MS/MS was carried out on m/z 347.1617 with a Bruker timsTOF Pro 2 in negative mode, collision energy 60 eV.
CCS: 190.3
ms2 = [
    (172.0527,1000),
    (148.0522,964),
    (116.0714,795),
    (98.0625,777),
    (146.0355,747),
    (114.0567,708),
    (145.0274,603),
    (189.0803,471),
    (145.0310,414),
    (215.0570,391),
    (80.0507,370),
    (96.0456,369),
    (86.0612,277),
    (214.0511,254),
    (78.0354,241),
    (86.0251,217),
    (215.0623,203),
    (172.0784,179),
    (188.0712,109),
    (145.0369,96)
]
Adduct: [M-H]-
Neutral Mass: 348.1685
Precursor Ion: C18H23N2O5-
Fragments: 172.0527 C11H8O2-; 148.0522 C9H8O2-; 116.0714 C5H10NO2-
Formula: C18H24N2O5
Rdbe: 8
Groups: alcohol, methoxy, urea, benzene ring, pyrrolidine, furan
Smiles: C(C)(NC(=O)N1CC(O)CC1CO)c1oc2ccc(OC)cc2c1C
